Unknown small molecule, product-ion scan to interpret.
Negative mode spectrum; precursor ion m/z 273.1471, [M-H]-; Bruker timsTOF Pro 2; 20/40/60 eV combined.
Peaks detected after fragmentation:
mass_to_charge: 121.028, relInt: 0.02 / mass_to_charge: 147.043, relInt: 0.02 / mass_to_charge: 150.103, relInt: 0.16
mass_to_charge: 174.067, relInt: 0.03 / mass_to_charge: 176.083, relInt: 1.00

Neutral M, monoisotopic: 274.1542. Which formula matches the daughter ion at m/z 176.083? C9H10N3O-. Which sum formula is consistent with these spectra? C13H18N6O. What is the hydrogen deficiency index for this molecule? 8. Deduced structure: Cn1ccc(NC(=O)Nc2cc(C3CCCC3)[nH]n2)n1.
